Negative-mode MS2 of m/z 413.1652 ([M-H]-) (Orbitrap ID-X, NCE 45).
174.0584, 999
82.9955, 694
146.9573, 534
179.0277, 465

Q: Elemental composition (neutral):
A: C21H26N4O3S
Q: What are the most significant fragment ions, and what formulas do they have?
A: 179.0277 C8H7N2OS-
Q: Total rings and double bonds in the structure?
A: 11
Q: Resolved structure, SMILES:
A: O=C(CSc1nc(=O)n(Cc2ccncc2)c2c1CCCC2)NCC1CCCO1
